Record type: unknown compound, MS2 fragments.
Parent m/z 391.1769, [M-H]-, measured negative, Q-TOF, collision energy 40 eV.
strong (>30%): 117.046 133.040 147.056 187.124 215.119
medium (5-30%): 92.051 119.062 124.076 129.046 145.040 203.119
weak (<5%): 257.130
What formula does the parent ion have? C22H23N4O3-. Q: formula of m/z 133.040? C7H5N2O-. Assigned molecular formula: C22H24N4O3. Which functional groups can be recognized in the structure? amide; lactam; tertiary amine; benzene ring; piperidine. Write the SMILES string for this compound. C1(C(=O)Nc2ccccc2)CCCN(CC(=O)N2CC(=O)Nc3ccccc32)C1.
